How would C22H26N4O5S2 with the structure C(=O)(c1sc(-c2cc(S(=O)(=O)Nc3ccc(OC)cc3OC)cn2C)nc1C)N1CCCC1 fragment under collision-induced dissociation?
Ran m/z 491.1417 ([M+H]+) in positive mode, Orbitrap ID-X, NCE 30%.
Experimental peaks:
98.060 = 9
124.076 = 3
138.055 = 3
152.071 = 10
153.078 = 100
275.109 = 5
420.069 = 5
491.142 = 3
